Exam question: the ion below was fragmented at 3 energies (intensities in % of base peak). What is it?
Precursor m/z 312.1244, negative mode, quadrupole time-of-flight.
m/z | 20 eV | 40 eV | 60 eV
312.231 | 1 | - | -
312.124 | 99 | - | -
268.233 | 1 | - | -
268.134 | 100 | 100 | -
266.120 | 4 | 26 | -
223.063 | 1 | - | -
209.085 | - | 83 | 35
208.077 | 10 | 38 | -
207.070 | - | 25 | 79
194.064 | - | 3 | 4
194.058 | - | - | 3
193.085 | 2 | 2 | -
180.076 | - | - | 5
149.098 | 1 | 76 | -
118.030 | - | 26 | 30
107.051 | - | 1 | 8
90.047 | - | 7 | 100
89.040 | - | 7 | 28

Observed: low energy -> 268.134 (C17H18NO2-) base peak; high energy -> 90.047 (C7H6-) base peak.
Adduct	[M-H]-
Fragments	268.134 C17H18NO2-; 266.120 C17H16NO2-; 209.085 C14H11NO-; 208.077 C14H10NO-; 207.070 C14H9NO-; 149.098 C10H13O-; 118.030 C7H4NO-; 90.047 C7H6-
Formula	C18H19NO4
Smiles	CC(C)OCc1ccc(C(=O)Nc2ccccc2C(=O)O)cc1
